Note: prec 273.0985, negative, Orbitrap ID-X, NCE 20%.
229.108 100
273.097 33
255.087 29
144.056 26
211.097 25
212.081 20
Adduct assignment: [M-H]-
MolecularFormula: C13H14N4O3
Identify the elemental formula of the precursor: C13H13N4O3-
Annotated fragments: 255.087 C13H11N4O2-; 229.108 C12H13N4O-; 212.081 C12H10N3O-; 211.097 C12H11N4-; 144.056 C8H6N3-
Canonical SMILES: O=C(O)C(CCC(N)=O)Nc1ncnc2ccccc12
